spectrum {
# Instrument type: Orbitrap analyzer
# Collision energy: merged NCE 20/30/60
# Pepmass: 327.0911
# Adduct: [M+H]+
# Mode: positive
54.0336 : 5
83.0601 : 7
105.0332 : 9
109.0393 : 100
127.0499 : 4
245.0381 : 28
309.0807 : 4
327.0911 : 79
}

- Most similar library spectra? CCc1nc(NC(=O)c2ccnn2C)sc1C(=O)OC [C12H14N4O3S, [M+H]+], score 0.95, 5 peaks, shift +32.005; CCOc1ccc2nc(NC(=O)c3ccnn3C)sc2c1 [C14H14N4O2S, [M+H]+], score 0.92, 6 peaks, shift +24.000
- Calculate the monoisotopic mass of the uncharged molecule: 326.0837
- Write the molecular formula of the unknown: C16H14N4O2S
- What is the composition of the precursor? C16H15N4O2S+
- Assign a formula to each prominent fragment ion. 309.0807 C16H13N4OS+, 245.0381 C12H9N2O2S+, 109.0393 C5H5N2O+, 83.0601 C4H7N2+
- Suggested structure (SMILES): CC(=O)c1sc(NC(=O)c2ccnn2C)nc1-c1ccccc1
